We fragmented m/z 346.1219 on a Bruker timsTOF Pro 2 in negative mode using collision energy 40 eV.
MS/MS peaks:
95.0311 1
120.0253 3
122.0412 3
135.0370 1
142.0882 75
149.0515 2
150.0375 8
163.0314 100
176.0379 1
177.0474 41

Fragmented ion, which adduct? [M-H]-
From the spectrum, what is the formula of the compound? C17H18FN3O4
Output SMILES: O=C(Cn1cnc2ccc(F)cc2c1=O)NC1(C(=O)O)CCCCC1
Record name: 1-[2-(6-fluoro-4-oxo-3,4-dihydroquinazolin-3-yl)acetamido]cyclohexane-1-carboxylic acid
